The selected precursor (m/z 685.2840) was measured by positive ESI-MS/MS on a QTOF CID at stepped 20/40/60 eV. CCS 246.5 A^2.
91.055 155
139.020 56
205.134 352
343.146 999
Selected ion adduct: [2M+H]+
neutral_monoisotopic_mass: 342.1380
Top-ranked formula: C19H19FN2O3
Can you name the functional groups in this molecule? amide; lactam; phenol; benzene ring; aryl fluoride
Output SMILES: O=C(NCC1CC(=O)N(Cc2ccccc2)C1)c1ccc(F)cc1O
